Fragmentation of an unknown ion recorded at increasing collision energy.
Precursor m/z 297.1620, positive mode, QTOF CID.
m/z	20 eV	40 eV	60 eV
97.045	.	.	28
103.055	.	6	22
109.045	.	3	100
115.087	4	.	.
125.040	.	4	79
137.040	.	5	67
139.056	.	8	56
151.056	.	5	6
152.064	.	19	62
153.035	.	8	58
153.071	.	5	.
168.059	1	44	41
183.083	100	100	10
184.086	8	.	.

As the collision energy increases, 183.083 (C10H12FO2+) gives way to 109.045 (C7H6F+) as the dominant ion.
1. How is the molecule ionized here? [M+H]+
2. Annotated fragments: 183.083 C10H12FO2+; 168.059 C9H9FO2+; 153.035 C8H6FO2+; 152.064 C9H9FO+; 139.056 C8H8FO+; 137.040 C8H6FO+; 125.040 C7H6FO+; 109.045 C7H6F+
3. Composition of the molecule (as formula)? C15H21FN2O3
4. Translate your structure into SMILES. C=C(C)CNC(=O)NC(C)c1cc(OC)c(OC)cc1F
